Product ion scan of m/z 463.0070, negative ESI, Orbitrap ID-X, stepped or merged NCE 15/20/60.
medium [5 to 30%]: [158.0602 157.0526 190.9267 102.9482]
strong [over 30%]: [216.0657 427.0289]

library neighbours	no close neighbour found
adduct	[M+Cl]-
formula	C20H17BrN2O4
fragments	427.0289 C20H16BrN2O4-; 216.0657 C12H10NO3-
neutral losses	ClH (hydrogen chloride) to 427.0289
smiles	O=C(COc1cc(C(=O)OC)nc2ccc(C)cc12)Nc1ccc(Br)cc1
